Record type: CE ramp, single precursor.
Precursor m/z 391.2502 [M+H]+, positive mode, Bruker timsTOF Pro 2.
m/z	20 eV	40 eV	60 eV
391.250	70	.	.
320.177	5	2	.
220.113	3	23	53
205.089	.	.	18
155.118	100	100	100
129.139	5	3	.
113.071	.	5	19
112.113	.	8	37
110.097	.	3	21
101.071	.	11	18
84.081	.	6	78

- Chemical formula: C24H30N4O
- Give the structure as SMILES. O=C(NCCCN1CCCC1)NCC(c1ccccc1)c1c[nH]c2ccccc12
